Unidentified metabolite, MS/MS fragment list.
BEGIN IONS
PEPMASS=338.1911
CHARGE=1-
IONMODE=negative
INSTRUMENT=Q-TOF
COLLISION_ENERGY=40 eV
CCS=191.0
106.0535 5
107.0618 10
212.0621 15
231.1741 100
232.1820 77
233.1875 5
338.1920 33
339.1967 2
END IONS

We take [M-H]-, so the intact neutral weighs 338.1911 + 1.0073 = 339.1984 Da.
Of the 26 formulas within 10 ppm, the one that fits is C17H29N3O2S (+1.0 ppm, RDBE 5).
The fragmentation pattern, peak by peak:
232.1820 C14H22N3-, loss of C3H6O2S
212.0621 C9H12N2O2S-, loss of C8H16N
107.0618 C6H7N2-, loss of C11H21NO2S
106.0535 C6H6N2-, loss of C11H22NO2S
Name: N-{3-[(1-ethyl-2-methylpiperidin-4-yl)amino]phenyl}propane-1-sulfonamide; Formula: C17H29N3O2S; SMILES: CCCS(=O)(=O)Nc1cccc(NC2CCN(CC)C(C)C2)c1
